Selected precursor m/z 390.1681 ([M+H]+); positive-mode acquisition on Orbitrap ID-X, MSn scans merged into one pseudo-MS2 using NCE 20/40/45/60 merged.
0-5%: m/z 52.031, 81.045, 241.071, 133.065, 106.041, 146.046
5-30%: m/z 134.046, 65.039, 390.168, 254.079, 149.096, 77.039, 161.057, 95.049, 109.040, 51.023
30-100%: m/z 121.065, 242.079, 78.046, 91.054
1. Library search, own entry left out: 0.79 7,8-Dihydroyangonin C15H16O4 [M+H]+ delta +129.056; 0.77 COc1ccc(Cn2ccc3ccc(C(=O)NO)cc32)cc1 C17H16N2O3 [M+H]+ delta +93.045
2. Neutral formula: C20H19N7O2
3. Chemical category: Organoheterocyclic compounds / Triazolopyrimidines
4. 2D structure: COc1ccc(CCCn2ncc3c2nc(N)n2nc(-c4ccco4)nc32)cc1
